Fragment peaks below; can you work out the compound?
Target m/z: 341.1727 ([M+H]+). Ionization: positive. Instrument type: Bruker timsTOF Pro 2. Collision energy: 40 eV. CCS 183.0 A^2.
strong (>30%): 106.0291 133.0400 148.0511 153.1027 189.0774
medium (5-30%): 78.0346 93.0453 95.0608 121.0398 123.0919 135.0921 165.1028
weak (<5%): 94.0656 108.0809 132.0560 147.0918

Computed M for [M+H]+: 341.1727 - 1.0073 = 340.1654
Entry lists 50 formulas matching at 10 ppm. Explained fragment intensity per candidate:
C14H21FN6O3 -1.4 ppm, 100%
C17H20N6O2 +1.9 ppm, 100%
C15H25N4O3P -3.0 ppm, 100%
C14H24N6O2S -8.0 ppm, 100%
Tie-break: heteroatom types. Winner C17H20N6O2 (+1.9 ppm, RDBE 11); runner-up C14H21FN6O3 needs more element kinds.
Annotated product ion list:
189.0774 C9H9N4O+, loss of C8H12N2O
165.1028 C9H13N2O+, loss of C8H8N4O
153.1027 C8H13N2O+, loss of C9H8N4O
148.0511 C7H6N3O+, loss of C10H15N3O
135.0921 C8H11N2+, loss of C9H10N4O2
133.0400 C7H5N2O+, loss of C10H16N4O
121.0398 C6H5N2O+, loss of C11H16N4O
106.0291 C6H4NO+, loss of C11H17N5O
95.0608 C5H7N2+, loss of C12H14N4O2
Substructures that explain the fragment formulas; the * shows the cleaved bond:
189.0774 *CNc1ncccc1-c1nc(C)no1
165.1028 *CC1CCOC1c1cnn(C)c1
153.1027 *C1CCOC1c1cnn(C)c1
148.0511 *c1noc(-c2cccnc2*)n1
Confirmed: Cc1noc(-c2cccnc2NCC2CCOC2c2cnn(C)c2)n1 (C17H20N6O2).
